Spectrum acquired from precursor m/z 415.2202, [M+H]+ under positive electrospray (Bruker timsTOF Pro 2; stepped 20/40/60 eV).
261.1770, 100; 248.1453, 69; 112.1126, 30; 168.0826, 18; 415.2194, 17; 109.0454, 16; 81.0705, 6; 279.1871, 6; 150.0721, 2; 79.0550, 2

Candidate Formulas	C27H30N2S (-0.1 ppm), C24H28F2N2O2 (+2.5 ppm), C18H39ClN2O2S2 (-3.0 ppm), C26H35ClS (-4.5 ppm), C20H35N2O3PS (+5.6 ppm); 92 CHNOPSFCl formulas within 10 ppm
Formula	C24H28F2N2O2
Fragments	112.1126 C7H14N+; 109.0454 C7H6F+; 81.0705 C6H9+
Diagnostic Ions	109.0454 = fluorobenzyl
Smiles	C1CCCC(N(C)C(=O)Cc2cccc(F)c2)C1N(C)C(=O)Cc1cccc(F)c1
Name	2-(3-fluorophenyl)-N-{2-[2-(3-fluorophenyl)-N-methylacetamido]cyclohexyl}-N-methylacetamide
